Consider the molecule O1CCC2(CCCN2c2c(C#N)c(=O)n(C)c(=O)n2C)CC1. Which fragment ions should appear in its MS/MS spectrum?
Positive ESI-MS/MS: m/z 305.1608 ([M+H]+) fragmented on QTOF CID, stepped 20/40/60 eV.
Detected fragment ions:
productMz = np.array([77.040, 79.056, 81.071, 91.055, 95.087, 107.025, 107.086, 181.073, 193.073, 194.086, 259.120, 273.135, 275.151, 276.148, 287.151, 305.161])
height = np.array([15, 32, 17, 23, 23, 19, 23, 47, 50, 9, 8, 13, 100, 19, 55, 56])
label = ["C6H5+", "C6H7+", "C6H9+", "C7H7+", "C7H11+", "C5H3N2O+", "C8H11+", "C7H9N4O2+", "C8H9N4O2+", "", "C13H15N4O2+", "C14H17N4O2+", "C14H19N4O2+", "", "C15H19N4O2+", "C15H21N4O3+"]
